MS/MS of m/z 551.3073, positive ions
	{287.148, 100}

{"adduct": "[2M+Na]+", "formula": "C13H20N4O2", "fragments": "287.148 C13H20N4NaO2+", "instrument": "Bruker timsTOF Pro 2", "collision_energy": "stepped 20/40/60 eV", "ccs": "235.9"}
